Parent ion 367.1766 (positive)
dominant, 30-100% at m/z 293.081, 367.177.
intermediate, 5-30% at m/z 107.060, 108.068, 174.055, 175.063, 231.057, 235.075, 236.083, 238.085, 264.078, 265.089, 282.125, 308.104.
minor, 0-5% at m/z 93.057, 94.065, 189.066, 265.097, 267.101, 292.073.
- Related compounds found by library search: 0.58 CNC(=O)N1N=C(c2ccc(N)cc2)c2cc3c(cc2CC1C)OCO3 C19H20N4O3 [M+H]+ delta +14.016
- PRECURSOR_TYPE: [M+H]+
- Which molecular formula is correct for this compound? C20H22N4O3
- Major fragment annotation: 308.104 C17H14N3O3+, 282.125 C16H16N3O2+, 264.078 C15H10N3O2+, 235.075 C16H11O2+, 107.060 C6H7N2+
- What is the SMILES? CCCNC(=O)N1N=C(c2ccc(N)cc2)c2cc3c(cc2C1C)OCO3
- Which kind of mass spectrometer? Orbitrap ID-X
- Energy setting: stepped or merged NCE 15/20/45/60
